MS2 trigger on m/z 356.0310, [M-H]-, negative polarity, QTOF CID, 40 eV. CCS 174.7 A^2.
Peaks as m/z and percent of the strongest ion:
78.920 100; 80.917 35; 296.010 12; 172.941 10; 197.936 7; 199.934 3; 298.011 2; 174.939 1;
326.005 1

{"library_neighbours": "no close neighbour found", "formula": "C15H17BrFNO3", "fragments": "296.010 C13H12BrFNO-; 197.936 C7H2BrFN-; 172.941 C6H3BrF-; 78.920 Br-", "smiles": "O(C)C(=O)C1(NC(=O)c2cc(F)cc(Br)c2)CCCCC1", "name": "methyl 1-(3-bromo-5-fluorobenzamido)cyclohexane-1-carboxylate"}
